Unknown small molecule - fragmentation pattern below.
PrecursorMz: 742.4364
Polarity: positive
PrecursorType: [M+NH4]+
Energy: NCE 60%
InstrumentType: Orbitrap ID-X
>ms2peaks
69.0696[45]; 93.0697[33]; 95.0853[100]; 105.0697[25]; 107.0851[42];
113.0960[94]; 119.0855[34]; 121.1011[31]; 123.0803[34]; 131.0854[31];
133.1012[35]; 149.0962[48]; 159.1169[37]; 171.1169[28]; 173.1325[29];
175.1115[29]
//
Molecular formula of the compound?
C38H60O13
SMILES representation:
CC(=O)OC(C)(C)CCC(=O)C(C)(O)C1C(O)CC2(C)C3CC=C4C(CC(O)C(OC5OC(CO)C(O)C(O)C5O)C4(C)C)C3(C)C(=O)CC12C
